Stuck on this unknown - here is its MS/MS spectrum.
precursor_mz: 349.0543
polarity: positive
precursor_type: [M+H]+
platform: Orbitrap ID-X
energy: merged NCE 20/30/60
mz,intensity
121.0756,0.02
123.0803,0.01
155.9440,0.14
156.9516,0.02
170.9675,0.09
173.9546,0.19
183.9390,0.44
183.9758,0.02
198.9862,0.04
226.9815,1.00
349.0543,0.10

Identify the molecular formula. C16H17BrN2O2. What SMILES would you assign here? c1(C(=O)NCCOc2ccc(C)c(C)c2)cncc(Br)c1.
